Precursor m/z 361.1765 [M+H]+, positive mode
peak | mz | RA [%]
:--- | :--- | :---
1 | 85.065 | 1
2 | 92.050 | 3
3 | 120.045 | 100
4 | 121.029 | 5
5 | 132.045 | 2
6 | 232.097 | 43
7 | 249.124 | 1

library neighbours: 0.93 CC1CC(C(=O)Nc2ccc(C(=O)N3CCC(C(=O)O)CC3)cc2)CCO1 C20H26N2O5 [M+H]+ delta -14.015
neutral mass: 360.1685
formula: C19H24N2O5
fragments: 232.097 C13H14NO3+, 121.029 C7H5O2+, 120.045 C7H6NO+
smiles: O=C(O)C1CCN(C(=O)c2ccc(NC(=O)C3CCCOC3)cc2)CC1
instrument: Bruker timsTOF Pro 2
collision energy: 40 eV
ccs: 195.3
